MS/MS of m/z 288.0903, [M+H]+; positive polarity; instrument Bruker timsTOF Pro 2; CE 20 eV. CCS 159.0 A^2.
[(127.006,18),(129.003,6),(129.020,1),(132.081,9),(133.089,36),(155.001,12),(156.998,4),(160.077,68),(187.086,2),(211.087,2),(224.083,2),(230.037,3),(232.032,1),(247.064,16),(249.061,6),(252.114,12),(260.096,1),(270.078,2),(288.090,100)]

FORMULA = C15H14ClN3O
PRECURSOR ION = C15H15ClN3O+
SMILES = Cc1ncc(Cl)c(C(=O)N2CCCc3ccccc32)n1
NAME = 1-(5-chloro-2-methylpyrimidine-4-carbonyl)-1,2,3,4-tetrahydroquinoline
